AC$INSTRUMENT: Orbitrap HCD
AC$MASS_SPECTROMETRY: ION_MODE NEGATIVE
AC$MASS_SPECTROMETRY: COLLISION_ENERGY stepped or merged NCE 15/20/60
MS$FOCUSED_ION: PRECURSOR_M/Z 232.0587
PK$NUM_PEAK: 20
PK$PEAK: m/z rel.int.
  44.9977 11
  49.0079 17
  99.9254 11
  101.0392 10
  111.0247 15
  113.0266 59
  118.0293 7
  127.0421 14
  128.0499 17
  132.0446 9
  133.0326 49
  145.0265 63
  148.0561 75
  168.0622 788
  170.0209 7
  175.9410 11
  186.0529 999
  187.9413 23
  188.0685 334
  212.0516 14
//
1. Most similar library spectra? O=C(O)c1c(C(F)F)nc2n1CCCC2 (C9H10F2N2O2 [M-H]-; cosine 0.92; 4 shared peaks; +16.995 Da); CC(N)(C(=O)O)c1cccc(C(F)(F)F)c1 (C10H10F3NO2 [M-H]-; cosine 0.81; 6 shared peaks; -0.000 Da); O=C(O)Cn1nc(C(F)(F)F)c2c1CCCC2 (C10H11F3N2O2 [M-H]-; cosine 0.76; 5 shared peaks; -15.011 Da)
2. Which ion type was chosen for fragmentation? [M-H]-
3. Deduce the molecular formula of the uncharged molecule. C10H10F3NO2
4. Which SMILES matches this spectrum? CNC(C(=O)O)c1ccc(C(F)(F)F)cc1
